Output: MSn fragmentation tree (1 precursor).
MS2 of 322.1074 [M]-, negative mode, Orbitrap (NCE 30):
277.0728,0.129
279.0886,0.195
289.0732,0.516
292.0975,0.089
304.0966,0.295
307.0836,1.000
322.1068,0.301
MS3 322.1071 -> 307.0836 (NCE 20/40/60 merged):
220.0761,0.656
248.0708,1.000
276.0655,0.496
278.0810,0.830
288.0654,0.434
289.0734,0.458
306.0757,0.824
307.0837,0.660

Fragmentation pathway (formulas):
C19H16NO4- -(CH3)-> C18H13NO4-
FORMULA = C19H16NO4+
NP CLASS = Alkaloids > Tyrosine alkaloids
SMILES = COc1cc2c(cc1O)CC[n+]1cc3c4c(ccc3cc1-2)OCO4
NAME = Groenlandicine
MAIN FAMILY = Ranunculaceae
